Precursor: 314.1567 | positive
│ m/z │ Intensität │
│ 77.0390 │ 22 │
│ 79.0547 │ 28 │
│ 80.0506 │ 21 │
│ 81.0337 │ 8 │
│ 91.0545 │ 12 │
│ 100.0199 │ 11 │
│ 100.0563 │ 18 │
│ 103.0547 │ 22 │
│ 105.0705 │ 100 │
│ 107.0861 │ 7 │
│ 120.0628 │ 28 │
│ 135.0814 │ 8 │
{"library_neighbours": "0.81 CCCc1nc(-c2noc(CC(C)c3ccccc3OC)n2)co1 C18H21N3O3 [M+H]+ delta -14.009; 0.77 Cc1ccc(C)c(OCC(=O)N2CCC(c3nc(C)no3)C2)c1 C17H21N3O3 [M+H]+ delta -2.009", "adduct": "[M+H]+", "formula": "C16H21F2NO3", "fragments": "120.0628 C5H8F2N+; 105.0705 C5H10FO+; 79.0547 C6H7+", "diagnostic_ions": "77.0390 = phenyl", "smiles": "Cc1ccc(OCCC(=O)N2CC(F)(F)CC2CO)cc1C", "instrument": "Bruker timsTOF Pro 2", "collision_energy": "60 eV", "ccs": "171.9"}
